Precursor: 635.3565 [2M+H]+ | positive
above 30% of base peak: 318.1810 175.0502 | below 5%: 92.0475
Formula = C17H23N3O3
Precursor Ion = C34H47N6O6+
Fragments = 318.1810 C17H24N3O3+; 175.0502 C9H7N2O2+
Smiles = CC(C)CC1COCCN1C(=O)c1ccc2c(c1)[nH]c(=O)n2C
Instrument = Bruker timsTOF Pro 2
Collision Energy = stepped 20/40/60 eV
Ccs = 208.4
